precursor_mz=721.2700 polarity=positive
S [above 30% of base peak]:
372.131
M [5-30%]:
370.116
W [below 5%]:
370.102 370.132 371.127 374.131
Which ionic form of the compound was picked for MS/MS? [2M+Na]+. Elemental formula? C18H18F3N3O. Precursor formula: C36H36F6N6NaO2+. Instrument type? Bruker timsTOF Pro 2. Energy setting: stepped 20/40/60 eV. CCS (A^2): 253.1.
